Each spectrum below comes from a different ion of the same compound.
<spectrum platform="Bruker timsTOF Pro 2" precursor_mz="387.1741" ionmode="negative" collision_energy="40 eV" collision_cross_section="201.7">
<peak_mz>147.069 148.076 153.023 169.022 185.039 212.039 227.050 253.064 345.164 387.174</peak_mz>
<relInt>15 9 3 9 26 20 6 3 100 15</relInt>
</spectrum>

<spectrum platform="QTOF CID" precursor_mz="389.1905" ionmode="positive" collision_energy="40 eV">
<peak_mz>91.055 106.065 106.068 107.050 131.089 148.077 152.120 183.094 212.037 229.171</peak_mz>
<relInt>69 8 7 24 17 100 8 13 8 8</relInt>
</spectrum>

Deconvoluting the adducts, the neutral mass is 388.1814 from 387.1741 as [M-H]-; 388.1832 from 389.1905 as [M+H]+.
formula	C21H28N2O3S
fragments	from the [M+H]+ precursor, 212.037 C9H10NO3S+; 148.077 C9H10NO+; 106.068 C4H12NS+; 106.065 C7H8N+; 91.055 C7H7+
smiles	CCCC(CCc1ccccc1)NS(=O)(=O)c1ccc(C)c(NC(C)=O)c1
name	N-{2-methyl-5-[(1-phenylhexan-3-yl)sulfamoyl]phenyl}acetamide
